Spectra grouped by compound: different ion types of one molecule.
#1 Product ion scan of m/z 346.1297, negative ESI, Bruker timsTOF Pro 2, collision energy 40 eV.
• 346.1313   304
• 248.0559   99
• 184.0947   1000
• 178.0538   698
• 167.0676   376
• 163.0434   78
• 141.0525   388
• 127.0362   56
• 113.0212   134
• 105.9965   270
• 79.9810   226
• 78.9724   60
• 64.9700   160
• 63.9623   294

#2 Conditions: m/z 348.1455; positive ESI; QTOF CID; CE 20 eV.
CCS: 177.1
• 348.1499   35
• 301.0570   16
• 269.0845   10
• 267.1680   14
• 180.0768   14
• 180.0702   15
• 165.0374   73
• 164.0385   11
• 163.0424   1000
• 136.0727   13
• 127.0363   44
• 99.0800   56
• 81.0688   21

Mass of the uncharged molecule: 347.1370 from 346.1297 as [M-H]-, 347.1382 from 348.1455 as [M+H]+.
formula	C16H23F2NO3S
fragments	from the [M-H]- precursor, 184.0947 C10H12F2N-, 178.0538 C6H12NO3S-, 167.0676 C10H9F2-, 141.0525 C8H7F2-, 63.9623 O2S-
smiles	CC(CCc1ccc(F)c(F)c1)NS(=O)(=O)CC1CCOCC1
